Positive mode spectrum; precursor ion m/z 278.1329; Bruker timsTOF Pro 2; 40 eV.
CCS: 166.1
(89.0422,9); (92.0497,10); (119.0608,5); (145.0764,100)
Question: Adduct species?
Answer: [M+H]+
Question: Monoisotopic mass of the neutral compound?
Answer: 277.1249
Question: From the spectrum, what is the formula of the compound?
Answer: C14H19N3OS
Question: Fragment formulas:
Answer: 145.0764 C9H9N2+, 92.0497 C6H6N+, 89.0422 C4H9S+
Question: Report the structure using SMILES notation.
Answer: CCC(SC)C(=O)NC(C)c1nc2ccccc2[nH]1
